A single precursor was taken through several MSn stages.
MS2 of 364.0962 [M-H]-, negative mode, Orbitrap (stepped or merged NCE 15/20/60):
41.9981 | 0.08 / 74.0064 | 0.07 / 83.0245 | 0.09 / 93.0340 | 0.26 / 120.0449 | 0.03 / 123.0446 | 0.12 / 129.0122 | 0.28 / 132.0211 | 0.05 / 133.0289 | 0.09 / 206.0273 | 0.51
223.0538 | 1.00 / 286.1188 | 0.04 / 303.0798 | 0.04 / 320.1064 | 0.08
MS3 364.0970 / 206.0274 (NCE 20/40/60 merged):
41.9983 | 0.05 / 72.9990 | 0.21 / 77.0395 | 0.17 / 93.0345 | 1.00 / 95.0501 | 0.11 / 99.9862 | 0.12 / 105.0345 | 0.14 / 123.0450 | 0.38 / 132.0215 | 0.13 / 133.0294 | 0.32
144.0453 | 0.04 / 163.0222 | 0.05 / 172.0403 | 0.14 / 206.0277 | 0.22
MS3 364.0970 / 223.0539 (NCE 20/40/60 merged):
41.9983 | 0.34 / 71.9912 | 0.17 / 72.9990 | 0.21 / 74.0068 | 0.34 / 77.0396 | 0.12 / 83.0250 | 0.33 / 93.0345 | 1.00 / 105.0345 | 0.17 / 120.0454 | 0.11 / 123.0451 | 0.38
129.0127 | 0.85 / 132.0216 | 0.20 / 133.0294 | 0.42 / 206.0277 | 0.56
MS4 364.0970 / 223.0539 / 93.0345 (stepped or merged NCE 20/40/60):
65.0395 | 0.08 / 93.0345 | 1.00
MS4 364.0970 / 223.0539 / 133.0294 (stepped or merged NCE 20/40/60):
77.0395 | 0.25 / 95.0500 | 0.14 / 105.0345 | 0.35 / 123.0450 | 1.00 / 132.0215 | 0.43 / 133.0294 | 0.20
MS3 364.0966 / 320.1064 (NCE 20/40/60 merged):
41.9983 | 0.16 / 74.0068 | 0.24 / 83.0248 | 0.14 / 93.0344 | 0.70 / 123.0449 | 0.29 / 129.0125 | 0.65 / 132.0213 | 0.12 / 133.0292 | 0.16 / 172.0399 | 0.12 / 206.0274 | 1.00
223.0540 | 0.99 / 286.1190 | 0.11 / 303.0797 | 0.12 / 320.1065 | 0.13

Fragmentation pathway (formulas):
C16H18N3O5S-, minus C6H10N2O3 gives C10H8NO2S-
C16H18N3O5S-, minus C6H7NO3 gives C10H11N2O2S-, minus C4H6N2OS gives C6H5O-
C16H18N3O5S-, minus C6H7NO3 gives C10H11N2O2S-, minus C2H6N2S gives C8H5O2-
C16H18N3O5S-, minus CO2 gives C15H18N3O3S-
{"formula": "C16H19N3O5S", "class": "Organoheterocyclic compounds > Lactams > Beta lactams", "name": "amoxicillin", "smiles": "N(C(=O)C(N)c1ccc(O)cc1)C1C(=O)N2C1SC(C)(C)C2C(=O)O"}
